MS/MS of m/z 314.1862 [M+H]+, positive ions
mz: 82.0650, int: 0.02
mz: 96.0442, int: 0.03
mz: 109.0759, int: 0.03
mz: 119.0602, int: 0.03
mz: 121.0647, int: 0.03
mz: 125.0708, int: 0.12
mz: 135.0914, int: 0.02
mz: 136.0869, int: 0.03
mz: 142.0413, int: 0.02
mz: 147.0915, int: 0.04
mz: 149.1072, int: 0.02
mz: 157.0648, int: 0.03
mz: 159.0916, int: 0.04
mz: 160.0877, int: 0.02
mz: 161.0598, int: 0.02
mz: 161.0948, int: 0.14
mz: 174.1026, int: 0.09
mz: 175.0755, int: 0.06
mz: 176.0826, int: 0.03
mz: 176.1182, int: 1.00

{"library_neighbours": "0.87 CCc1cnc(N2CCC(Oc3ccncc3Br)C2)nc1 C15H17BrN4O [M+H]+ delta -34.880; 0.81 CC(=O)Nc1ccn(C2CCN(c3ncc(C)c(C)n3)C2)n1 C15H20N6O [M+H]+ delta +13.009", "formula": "C18H23N3O2", "groups": "methoxy; benzene ring; pyrrolidine; pyrimidine", "smiles": "COc1ccc(C2CCCN2c2nc(C)cc(C)n2)c(OC)c1", "instrument": "Orbitrap ID-X", "collision_energy": "NCE 60"}
